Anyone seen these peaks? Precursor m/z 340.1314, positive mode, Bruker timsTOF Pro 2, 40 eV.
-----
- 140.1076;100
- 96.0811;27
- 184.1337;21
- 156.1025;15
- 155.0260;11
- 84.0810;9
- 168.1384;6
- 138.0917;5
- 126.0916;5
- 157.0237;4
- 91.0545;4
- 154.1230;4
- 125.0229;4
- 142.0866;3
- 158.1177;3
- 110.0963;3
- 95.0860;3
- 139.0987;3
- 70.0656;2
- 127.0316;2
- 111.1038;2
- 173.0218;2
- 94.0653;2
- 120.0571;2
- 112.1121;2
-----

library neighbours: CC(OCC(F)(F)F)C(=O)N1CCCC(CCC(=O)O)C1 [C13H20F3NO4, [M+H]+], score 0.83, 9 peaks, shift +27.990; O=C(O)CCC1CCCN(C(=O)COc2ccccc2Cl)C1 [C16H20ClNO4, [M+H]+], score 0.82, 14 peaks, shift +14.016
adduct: [M+H]+
neutral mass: 339.1237
formula: C17H22ClNO4
groups: carboxylic acid; amide; benzene ring; piperidine; aryl chloride
smiles: CC(Oc1ccccc1Cl)C(=O)N1CCCC(CCC(=O)O)C1
